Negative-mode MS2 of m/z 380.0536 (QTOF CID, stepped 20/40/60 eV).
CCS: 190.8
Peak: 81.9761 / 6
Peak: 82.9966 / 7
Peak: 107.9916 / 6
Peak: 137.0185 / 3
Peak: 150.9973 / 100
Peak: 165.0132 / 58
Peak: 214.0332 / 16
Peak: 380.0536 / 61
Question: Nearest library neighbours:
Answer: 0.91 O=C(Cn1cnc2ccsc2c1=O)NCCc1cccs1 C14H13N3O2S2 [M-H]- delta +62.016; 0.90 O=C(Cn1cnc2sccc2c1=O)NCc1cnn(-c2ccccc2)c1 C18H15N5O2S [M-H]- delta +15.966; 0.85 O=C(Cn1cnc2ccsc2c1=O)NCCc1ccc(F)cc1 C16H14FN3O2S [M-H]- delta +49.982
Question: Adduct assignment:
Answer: [M-H]-
Question: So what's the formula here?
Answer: C19H15N3O2S2
Question: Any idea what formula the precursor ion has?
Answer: C19H14N3O2S2-
Question: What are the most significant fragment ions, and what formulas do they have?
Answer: 214.0332 C12H8NOS-; 165.0132 C7H5N2OS-; 150.9973 C6H3N2OS-; 137.0185 C6H5N2S-; 107.9916 C5H2NS-; 82.9966 C4H3S-
Question: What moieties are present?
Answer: amide, benzene ring, thiophene, pyrimidine
Question: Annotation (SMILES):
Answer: n1(CC(=O)NC(c2ccccc2)c2cccs2)cnc2ccsc2c1=O
